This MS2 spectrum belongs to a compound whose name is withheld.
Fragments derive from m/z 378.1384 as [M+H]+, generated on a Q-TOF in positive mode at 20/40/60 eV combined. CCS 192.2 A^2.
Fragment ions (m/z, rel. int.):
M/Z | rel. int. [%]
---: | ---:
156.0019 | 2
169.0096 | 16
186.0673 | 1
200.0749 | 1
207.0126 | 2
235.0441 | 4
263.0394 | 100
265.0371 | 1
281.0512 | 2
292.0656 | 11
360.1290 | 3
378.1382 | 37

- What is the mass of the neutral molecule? 377.1306
- The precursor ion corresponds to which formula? C19H22ClFN3O2+
- Main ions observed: 360.1290 C19H20ClFN3O+; 292.0656 C14H12ClFN3O+; 263.0394 C13H9ClFN2O+; 235.0441 C12H9ClFN2+
- Write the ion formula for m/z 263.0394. C13H9ClFN2O+
- Which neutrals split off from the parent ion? H2O (water) to 360.1290
- Deduce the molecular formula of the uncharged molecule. C19H21ClFN3O2
- Equivalents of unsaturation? 10
- Structural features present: amide, alcohol, benzene ring, pyrazole, aryl fluoride, aryl chloride
- Inferred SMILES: CC(C)(O)C1CN(C(=O)c2nn(-c3ccc(Cl)cc3F)c3c2CCC3)C1
